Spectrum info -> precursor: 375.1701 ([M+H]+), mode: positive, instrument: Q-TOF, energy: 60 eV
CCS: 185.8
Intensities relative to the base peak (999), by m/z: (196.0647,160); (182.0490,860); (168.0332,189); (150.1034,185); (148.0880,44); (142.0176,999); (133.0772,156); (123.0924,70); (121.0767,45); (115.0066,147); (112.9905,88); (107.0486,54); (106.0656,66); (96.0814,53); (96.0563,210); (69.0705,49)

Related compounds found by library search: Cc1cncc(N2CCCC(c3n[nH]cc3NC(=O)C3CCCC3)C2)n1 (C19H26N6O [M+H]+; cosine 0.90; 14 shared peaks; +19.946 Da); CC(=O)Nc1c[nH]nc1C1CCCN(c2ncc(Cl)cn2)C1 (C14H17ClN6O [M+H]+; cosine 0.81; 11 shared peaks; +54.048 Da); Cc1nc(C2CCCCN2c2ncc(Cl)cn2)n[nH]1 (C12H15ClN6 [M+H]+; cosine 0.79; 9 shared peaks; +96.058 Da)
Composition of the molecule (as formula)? C18H23ClN6O
Determine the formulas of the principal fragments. 196.0647 C9H11ClN3+; 182.0490 C8H9ClN3+; 168.0332 C7H7ClN3+; 150.1034 C8H12N3+; 142.0176 C5H5ClN3+; 115.0066 C4H4ClN2+; 112.9905 C4H2ClN2+; 96.0563 C4H6N3+
Exam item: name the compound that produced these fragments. N-{3-[1-(5-chloropyrimidin-2-yl)piperidin-3-yl]-1H-pyrazol-4-yl}cyclopentanecarboxamide
SMILES: C1C(c2n[nH]cc2NC(=O)C2CCCC2)CCCN1c1ncc(Cl)cn1
